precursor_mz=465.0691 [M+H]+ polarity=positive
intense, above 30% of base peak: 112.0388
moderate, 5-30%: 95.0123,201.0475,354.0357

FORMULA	C22H16N4O4S2
PRECURSOR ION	C22H17N4O4S2+
FRAGMENTS	354.0357 C17H12N3O2S2+; 112.0388 C5H6NO2+; 95.0123 C5H3O2+
SMILES	c1ccoc1C(=O)NC(=S)Nc1cccc2c(NC(=S)NC(=O)c3ccco3)cccc12
INSTRUMENT	Orbitrap ID-X
COLLISION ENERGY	NCE 30%
